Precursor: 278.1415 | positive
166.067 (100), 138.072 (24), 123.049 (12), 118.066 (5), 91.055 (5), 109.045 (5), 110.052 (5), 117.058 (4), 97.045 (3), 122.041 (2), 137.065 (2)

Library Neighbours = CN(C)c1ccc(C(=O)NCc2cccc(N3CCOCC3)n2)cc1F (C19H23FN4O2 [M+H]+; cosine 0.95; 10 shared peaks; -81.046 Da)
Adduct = [M+H]+
Candidate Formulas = C13H16FN5O (+1.2 ppm), C15H20ClN3 (-1.3 ppm), C10H17F2N5O2 (-2.9 ppm), C11H21FN3O2P (-4.8 ppm), C7H18F3N5O3 (-7.0 ppm); 14 CHNOPSFCl formulas within 10 ppm
Formula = C13H16FN5O
Rdbe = 8
Smiles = CN(C)c1ccc(C(=O)NCc2nncn2C)cc1F
Name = 4-(dimethylamino)-3-fluoro-N-[(4-methyl-4H-1,2,4-triazol-3-yl)methyl]benzamide
Instrument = Bruker timsTOF Pro 2
Collision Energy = 40 eV
Ccs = 167.6
